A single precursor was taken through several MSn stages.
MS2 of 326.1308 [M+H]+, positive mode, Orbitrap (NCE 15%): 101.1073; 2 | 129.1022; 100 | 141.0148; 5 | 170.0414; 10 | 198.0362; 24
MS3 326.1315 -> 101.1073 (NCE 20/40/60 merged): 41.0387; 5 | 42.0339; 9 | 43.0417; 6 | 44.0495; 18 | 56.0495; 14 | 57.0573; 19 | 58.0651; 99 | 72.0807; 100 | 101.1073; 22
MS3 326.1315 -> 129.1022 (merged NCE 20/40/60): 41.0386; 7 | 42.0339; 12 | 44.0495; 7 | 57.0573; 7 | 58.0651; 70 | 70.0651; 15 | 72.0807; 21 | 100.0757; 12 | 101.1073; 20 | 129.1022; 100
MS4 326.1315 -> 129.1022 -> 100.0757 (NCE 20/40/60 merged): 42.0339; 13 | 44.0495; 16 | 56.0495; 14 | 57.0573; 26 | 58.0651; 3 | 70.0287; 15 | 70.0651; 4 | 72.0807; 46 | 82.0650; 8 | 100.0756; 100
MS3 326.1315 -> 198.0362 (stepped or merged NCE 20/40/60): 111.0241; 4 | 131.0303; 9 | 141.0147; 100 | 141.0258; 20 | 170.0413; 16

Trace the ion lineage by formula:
C15H18F2N3O3+ -(C10H5F2NO3)-> C5H13N2+
C15H18F2N3O3+ -(C9H5F2NO2)-> C6H13N2O+ -(CH3N)-> C5H10NO+
C15H18F2N3O3+ -(C6H12N2O)-> C9H6F2NO2+
{"formula": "C15H17F2N3O3", "smiles": "C(NC(=O)c1ccc(F)cc1F)C(=O)N1CC(=O)N(C)C(C)C1"}
